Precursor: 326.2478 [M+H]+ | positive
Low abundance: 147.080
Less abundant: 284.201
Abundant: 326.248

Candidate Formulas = C22H31NO (-0.1 ppm), C14H33ClFN5 (-1.0 ppm), C19H32FNO2 (-3.6 ppm), C17H31F4N (+3.9 ppm); 6 CHNOPSFCl formulas within 5 ppm
Formula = C22H31NO
Fragments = 284.201 C19H26NO+
Rdbe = 8
Class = Benzene and substituted derivatives / Diphenylmethanes
Groups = phenol; tertiary amine; benzene ring
Name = tolterodine
Smiles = Cc1ccc(O)c(C(CCN(C(C)C)C(C)C)c2ccccc2)c1
Instrument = Orbitrap ID-X
Collision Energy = NCE 20
